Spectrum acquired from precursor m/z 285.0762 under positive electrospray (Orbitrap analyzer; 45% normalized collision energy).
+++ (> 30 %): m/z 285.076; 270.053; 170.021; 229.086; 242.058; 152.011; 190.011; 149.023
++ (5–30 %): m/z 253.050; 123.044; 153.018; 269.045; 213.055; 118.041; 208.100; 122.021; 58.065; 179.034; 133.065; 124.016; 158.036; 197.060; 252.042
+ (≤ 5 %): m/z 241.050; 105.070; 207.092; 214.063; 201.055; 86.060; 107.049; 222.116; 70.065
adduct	[M+H]+
neutral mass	284.0685
candidate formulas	C8H14ClFN4O4 (+0.6 ppm), C9H12N6O3S (-0.8 ppm), C12H8F4N4 (+1.5 ppm), C16H12O5 (+1.6 ppm), C9H9F5N4O (-2.6 ppm); 20 CHNOPSFCl formulas within 5 ppm
formula	C16H12O5
class	O-methylated isoflavonoids
smiles	COc1ccc(-c2coc3cc(O)cc(O)c3c2=O)cc1
name	biochanin A
